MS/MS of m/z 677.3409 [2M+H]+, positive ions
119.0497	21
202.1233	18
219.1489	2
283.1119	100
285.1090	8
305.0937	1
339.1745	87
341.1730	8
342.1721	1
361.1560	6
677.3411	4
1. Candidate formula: C17H26N2O3S
2. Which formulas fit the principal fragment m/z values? 202.1233 C13H16NO+, 119.0497 C8H7O+
3. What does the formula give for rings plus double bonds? 6
4. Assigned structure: O=S(=O)(Cc1cccc(C(=O)N2CCCCC2)c1)NC(C)(C)C
5. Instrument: Bruker timsTOF Pro 2
6. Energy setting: 20/40/60 eV combined
7. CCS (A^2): 251.8
